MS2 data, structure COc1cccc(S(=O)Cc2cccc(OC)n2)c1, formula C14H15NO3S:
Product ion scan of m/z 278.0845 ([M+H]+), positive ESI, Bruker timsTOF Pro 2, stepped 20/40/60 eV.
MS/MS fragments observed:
123.068 100 C7H9NO+
108.045 12 C6H6NO+
91.042 16 C6H5N+
80.050 17 C5H6N+
